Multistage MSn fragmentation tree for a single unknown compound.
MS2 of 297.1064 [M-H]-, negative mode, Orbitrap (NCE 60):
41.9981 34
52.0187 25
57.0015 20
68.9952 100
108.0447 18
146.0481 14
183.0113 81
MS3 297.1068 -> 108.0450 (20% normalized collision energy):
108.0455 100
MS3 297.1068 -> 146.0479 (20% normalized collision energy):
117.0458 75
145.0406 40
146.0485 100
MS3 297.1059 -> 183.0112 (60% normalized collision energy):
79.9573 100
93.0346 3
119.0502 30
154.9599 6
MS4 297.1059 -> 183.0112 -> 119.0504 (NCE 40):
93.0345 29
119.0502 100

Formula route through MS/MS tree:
C11H16F3N2O4- -(C5H10F3NO3)-> C6H6NO-
C11H16F3N2O4- -(C3H10F3O3)-> C8H6N2O-
Question: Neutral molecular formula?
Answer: C11H17F3N2O4
Question: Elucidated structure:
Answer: COC1(C(=O)O)CCN(C(=O)N(C)CC(F)(F)F)CC1
